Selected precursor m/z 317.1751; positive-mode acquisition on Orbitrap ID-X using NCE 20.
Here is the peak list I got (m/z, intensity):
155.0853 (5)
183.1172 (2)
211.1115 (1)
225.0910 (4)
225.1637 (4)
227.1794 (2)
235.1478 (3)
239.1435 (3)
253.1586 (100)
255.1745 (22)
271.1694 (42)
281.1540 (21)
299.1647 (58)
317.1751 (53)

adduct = [M+H]+
fragments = 299.1647 C19H23O3+; 281.1540 C19H21O2+; 271.1694 C18H23O2+; 255.1745 C18H23O+; 253.1586 C18H21O+; 225.1637 C17H21+; 225.0910 C15H13O2+; 155.0853 C12H11+
neutral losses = H2O (water) to 299.1647, H4O2 (two waters) to 281.1540, CH2O2 (formic acid (or H2O + CO)) to 271.1694
formula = C19H24O4
rdbe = 8
smiles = C=CC1(C)C=C2C(=O)OC(=O)C3=C(CCCC3(C)C)C2(O)CC1
